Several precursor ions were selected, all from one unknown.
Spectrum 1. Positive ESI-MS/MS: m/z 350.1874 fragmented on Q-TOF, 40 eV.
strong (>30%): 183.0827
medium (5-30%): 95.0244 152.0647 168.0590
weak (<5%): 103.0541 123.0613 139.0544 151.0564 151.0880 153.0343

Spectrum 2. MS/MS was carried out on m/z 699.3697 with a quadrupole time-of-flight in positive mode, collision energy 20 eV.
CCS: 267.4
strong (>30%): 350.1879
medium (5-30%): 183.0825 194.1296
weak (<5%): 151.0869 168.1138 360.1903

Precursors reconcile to 349.1801 from 350.1874 as [M+H]+; 349.1812 from 699.3697 as [2M+H]+.
Formula	C18H24FN3O3
Fragments	from the [2M+H]+ precursor, 350.1879 C18H25FN3O3+
Smiles	COc1cc(F)c(C(C)NC(=O)c2cnn(C(C)(C)C)c2)cc1OC
